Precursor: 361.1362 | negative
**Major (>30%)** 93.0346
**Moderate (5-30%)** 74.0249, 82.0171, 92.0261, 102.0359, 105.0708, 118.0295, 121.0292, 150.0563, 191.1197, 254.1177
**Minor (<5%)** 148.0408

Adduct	[M-H]-
Formula	C19H20F2N2O3
Smiles	c1cc(CC)ccc1CNC(=O)CNC(=O)c1ccccc1OC(F)F
Instrument	Bruker timsTOF Pro 2
Collision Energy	60 eV
Ccs	187.1
